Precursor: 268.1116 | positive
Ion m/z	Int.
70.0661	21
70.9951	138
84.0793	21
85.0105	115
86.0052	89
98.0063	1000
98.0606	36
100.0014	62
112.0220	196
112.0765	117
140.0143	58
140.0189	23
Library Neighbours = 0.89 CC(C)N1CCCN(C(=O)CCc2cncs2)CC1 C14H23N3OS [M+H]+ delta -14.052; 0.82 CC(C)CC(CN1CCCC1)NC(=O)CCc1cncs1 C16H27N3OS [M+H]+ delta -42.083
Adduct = [M+H]+
Formula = C12H17N3O2S
Fragments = 112.0765 C6H10NO+, 112.0220 C5H6NS+, 98.0606 C5H8NO+, 98.0063 C4H4NS+, 86.0052 C3H4NS+
Smiles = CN1CC(NC(=O)CCc2cncs2)CCC1=O
Instrument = Bruker timsTOF Pro 2
Collision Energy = 60 eV
Ccs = 152.4
